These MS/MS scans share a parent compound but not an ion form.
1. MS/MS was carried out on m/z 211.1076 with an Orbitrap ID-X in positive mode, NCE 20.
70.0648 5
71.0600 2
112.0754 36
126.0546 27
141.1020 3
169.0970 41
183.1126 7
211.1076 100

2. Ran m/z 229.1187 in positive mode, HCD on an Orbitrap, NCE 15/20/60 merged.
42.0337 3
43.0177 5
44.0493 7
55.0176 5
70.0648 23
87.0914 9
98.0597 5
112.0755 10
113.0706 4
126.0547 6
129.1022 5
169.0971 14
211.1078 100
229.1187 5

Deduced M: 228.1109 from 211.1076 as [M+H-H2O]+; 228.1114 from 229.1187 as [M+H]+.
Formula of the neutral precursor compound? C10H16N2O4
Fragmentation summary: from the [M+H-H2O]+ precursor, 183.1126 C9H15N2O2+; 169.0970 C8H13N2O2+; 126.0546 C6H8NO2+; 112.0754 C6H10NO+; 70.0648 C4H8N+
Structure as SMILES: C1CN(C(C)=O)CCN1C(=O)CCC(=O)O
